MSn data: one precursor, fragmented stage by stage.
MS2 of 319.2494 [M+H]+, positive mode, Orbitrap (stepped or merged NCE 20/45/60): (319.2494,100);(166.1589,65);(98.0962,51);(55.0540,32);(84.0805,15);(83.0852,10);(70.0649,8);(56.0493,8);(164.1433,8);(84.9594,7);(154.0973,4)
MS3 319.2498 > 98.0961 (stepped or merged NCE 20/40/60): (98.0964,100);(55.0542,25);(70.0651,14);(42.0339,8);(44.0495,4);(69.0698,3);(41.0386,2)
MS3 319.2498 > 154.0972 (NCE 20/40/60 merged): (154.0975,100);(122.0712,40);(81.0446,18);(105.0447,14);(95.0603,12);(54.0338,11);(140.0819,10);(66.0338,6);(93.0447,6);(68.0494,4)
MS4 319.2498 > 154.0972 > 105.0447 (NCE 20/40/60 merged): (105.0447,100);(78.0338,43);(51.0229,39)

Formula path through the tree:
C18H31N4O+ -(C12H19N3O)-> C6H12N+
C18H31N4O+ -(C11H19N)-> C7H12N3O+ -(CH7NO)-> C6H5N2+
1. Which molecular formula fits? C18H30N4O
2. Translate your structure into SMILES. COCc1nc(C)cc(NC2CCN(CC3CCCC3)CC2)n1
